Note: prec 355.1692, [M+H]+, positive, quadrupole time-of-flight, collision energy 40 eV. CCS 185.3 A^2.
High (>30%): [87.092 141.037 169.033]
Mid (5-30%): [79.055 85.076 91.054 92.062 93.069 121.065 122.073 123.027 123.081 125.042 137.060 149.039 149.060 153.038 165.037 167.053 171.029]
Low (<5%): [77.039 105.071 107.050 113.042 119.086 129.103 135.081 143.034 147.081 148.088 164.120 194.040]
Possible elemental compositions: C17H23F5O2 (+0.3 ppm), C17H26N2O4S (+1.7 ppm), C15H28FO6P (+3.3 ppm), C16H25F3O5 (-9.8 ppm); 62 CHNOPSFCl formulas within 10 ppm. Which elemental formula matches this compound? C17H26N2O4S. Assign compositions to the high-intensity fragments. 169.033 C8H9O2S+; 141.037 C7H9OS+; 87.092 C4H11N2+. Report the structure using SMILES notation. CCCOc1cc(C)c(C)cc1S(=O)(=O)N1CCN(C(C)=O)CC1.
